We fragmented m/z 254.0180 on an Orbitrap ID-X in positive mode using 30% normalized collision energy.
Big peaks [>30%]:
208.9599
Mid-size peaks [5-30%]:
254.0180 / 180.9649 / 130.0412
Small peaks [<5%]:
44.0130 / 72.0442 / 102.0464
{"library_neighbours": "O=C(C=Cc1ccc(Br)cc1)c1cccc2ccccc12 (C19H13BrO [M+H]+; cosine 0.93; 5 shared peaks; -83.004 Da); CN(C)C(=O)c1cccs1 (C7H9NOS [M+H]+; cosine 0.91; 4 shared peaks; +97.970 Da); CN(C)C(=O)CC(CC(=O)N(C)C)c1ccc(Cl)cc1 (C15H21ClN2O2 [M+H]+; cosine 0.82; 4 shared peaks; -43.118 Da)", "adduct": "[M+H]+", "formula": "C11H12BrNO", "fragments": "208.9599 C9H6BrO+; 180.9649 C8H6Br+; 130.0412 C9H6O+; 72.0442 C3H6NO+; 44.0130 CH2NO+", "class": "Cinnamic acids and derivatives / Cinnamic acid amides", "groups": "amide; benzene ring; aryl bromide", "name": "Cinromide", "smiles": "O=C(C=Cc1cccc(Br)c1)NCC"}
